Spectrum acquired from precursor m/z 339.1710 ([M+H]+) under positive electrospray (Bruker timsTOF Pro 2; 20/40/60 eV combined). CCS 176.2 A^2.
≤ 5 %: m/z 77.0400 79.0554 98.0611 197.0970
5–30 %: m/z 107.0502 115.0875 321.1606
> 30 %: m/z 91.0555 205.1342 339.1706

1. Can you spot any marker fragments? 91.0555 = benzyl/tropylium; 77.0400 = phenyl
2. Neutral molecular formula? C20H22N2O3
3. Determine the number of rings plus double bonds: 11
4. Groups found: amide, lactam, phenol, benzene ring
5. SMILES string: O=C(Cc1ccccc1O)NCC1CC(=O)N(Cc2ccccc2)C1
